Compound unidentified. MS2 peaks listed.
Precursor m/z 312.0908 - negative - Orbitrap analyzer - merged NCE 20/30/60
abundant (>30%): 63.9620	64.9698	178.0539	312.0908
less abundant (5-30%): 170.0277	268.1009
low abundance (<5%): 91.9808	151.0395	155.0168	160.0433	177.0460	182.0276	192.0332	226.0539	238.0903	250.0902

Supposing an [M-H]- ion, M works out to 312.0908 + 1.0073 = 313.0981 Da.
Note: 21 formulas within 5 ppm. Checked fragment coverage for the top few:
C14H19NO5S -1.0 ppm, 100%
C9H20ClN5O3S +1.7 ppm, 85%
C8H20N5O4PS +2.3 ppm, 89%
Chosen: C14H19NO5S. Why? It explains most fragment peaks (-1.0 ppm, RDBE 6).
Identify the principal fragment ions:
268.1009 C13H18NO3S-, loss of carbon dioxide (CO2)
250.0902 C13H16NO2S-, loss of CH2O3
226.0539 C10H12NO3S-, loss of C4H6O2
182.0276 C8H8NO2S-, loss of C6H10O3
178.0539 C6H12NO3S-, loss of C8H6O2
170.0277 C7H8NO2S-, loss of C7H10O3
160.0433 C6H10NO2S-, loss of C8H8O3
64.9698 HO2S-, loss of C14H17NO3
63.9620 O2S-, loss of C14H18NO3
Matched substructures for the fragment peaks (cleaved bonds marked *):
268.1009 *c1ccc(CS(=O)(=O)NCCC2CCCO2)cc1
226.0539 *CCNS(=O)(=O)Cc1ccc(C(*)=O)cc1
182.0276 *CNS(=O)(=O)Cc1ccc(*)cc1
178.0539 *S(=O)(=O)NCCC1CCCO1
Best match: O=C(O)c1ccc(CS(=O)(=O)NCCC2CCCO2)cc1 [C14H19NO5S]
